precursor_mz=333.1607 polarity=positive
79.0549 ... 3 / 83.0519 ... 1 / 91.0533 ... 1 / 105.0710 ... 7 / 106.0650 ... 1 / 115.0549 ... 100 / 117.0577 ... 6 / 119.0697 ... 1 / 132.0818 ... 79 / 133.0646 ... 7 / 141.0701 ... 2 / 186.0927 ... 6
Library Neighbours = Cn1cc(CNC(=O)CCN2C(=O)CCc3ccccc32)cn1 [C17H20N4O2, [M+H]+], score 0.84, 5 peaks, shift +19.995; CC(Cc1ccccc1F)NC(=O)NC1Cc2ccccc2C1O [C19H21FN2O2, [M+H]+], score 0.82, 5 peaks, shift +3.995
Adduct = [M+H-H2O]+
Neutral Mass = 350.1630
Candidate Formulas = C12H24FN6O3P (+2.4 ppm), C21H22N2O3 (+2.7 ppm), C8H25Cl2FN10 (+4.3 ppm), C14H27FN4OS2 (+8.4 ppm); 55 CHNOPSFCl formulas within 10 ppm
Formula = C21H22N2O3
Fragments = 133.0646 C9H9O+; 132.0818 C9H10N+; 117.0577 C8H7N+; 115.0549 C9H7+; 105.0710 C8H9+
Smiles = O=C(CCN1C(=O)CCc2ccccc21)NC1c2ccccc2CC1O
Name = N-[(1S,2R)-2-hydroxy-2,3-dihydro-1H-inden-1-yl]-3-(2-oxo-1,2,3,4-tetrahydroquinolin-1-yl)propanamide
Instrument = Bruker timsTOF Pro 2
Collision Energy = 60 eV
Ccs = 188.9
